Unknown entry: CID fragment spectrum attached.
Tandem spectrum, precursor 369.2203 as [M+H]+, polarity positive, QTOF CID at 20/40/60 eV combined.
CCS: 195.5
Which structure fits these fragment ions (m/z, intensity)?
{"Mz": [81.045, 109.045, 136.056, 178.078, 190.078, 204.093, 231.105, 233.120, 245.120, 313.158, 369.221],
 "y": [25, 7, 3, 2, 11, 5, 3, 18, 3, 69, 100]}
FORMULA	C20H25FN6
RDBE	11
SMILES	CC(C)(C)n1cc(CN2CCn3c(Cc4ccccc4F)nnc3C2)cn1
